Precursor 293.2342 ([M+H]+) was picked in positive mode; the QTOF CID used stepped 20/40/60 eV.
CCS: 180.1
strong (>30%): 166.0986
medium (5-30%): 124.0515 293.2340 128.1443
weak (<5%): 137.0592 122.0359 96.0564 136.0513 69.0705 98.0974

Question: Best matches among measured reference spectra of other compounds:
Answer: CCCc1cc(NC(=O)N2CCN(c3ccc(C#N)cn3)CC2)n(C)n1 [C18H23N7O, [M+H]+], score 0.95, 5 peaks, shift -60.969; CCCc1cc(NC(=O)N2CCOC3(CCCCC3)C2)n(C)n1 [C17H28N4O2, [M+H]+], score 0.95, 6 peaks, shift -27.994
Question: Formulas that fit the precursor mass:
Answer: C16H28N4O (+2.1 ppm), C15H32O5 (+6.7 ppm), C9H25FN10 (+7.4 ppm), C13H32N4OS (-9.4 ppm); 7 CHNOPSFCl formulas within 10 ppm
Question: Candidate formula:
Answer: C16H28N4O
Question: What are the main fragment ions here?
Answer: 166.0986 C8H12N3O+; 137.0592 C6H7N3O+; 128.1443 C8H18N+; 124.0515 C5H6N3O+; 122.0359 C5H4N3O+
Question: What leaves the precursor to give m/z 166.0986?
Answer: C8H17N
Question: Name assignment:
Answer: 4-ethyl-N-(1-methyl-3-propyl-1H-pyrazol-5-yl)azepane-1-carboxamide
Question: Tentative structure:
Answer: CCCc1cc(NC(=O)N2CCCC(CC)CC2)n(C)n1
